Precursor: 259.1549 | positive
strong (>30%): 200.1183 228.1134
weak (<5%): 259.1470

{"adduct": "[M+H]+", "formula": "C14H18N4O", "precursor_ion": "C14H19N4O+", "fragments": "228.1134 C13H14N3O+; 200.1183 C12H14N3+", "groups": "amide; nitrile; pyridine; piperidine", "smiles": "CNC(=O)C1CCCCN1c1ccc(C#N)c(C)n1", "instrument": "Orbitrap ID-X", "collision_energy": "NCE 15%"}
